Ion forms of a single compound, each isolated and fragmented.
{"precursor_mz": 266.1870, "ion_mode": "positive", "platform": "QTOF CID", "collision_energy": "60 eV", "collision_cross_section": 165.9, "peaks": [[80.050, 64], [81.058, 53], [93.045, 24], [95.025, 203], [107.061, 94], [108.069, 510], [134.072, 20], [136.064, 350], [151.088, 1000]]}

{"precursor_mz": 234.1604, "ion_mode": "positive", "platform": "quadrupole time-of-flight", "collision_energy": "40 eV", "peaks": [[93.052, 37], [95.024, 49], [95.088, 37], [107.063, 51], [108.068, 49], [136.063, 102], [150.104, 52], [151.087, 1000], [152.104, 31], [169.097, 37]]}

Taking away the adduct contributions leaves 265.1797 from 266.1870 as [M+H]+; 265.1793 from 234.1604 as [M+H-CH3OH]+.
So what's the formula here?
C14H23N3O2
Peak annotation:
from the [M+H]+ precursor, 151.088 C8H11N2O+; 136.064 C7H8N2O+; 108.069 C6H8N2+; 107.061 C6H7N2+; 95.025 C4H3N2O+
In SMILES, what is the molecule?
C1(NC(=O)c2cc(C(C)(C)C)n[nH]2)CCC1COC
